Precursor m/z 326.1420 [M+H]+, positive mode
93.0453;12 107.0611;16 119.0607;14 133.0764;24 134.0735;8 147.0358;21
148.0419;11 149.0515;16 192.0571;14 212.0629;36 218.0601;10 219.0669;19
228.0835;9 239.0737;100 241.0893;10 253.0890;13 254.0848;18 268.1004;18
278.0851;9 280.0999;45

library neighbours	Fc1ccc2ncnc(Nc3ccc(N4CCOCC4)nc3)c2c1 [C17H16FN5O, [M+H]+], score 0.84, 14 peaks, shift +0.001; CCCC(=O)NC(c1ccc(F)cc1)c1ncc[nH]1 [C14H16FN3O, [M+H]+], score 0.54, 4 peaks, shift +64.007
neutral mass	325.1339
candidate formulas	C17H16FN5O (+2.6 ppm), C9H20F5N5S (-3.8 ppm), C17H24FNS2 (+4.0 ppm); 38 CHNOPSFCl formulas within 10 ppm
formula	C17H16FN5O
fragments	280.0999 C15H11FN5+; 268.1004 C14H11FN5+; 254.0848 C13H9FN5+; 239.0737 C13H8FN4+; 219.0669 C13H7N4+; 149.0515 C8H6FN2+; 147.0358 C8H4FN2+; 133.0764 C8H9N2+
smiles	Fc1cccc2c(Nc3ccc(N4CCOCC4)nc3)ncnc12
name	8-fluoro-N-[6-(morpholin-4-yl)pyridin-3-yl]quinazolin-4-amine
instrument	Bruker timsTOF Pro 2
collision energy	60 eV
ccs	180.1
